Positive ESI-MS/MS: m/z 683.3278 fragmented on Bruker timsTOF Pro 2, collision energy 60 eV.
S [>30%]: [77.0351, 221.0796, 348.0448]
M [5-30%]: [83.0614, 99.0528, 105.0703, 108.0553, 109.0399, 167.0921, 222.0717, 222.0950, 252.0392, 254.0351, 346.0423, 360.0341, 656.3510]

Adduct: [2M+H]+
Formula: C16H19N7O2
Name: 3-{5-methyl-1-[(5-methyl-1,2,4-oxadiazol-3-yl)methyl]-1H-1,2,3-triazol-4-yl}-1-(1-phenylethyl)urea
Smiles: Cc1nc(Cn2nnc(NC(=O)NC(C)c3ccccc3)c2C)no1
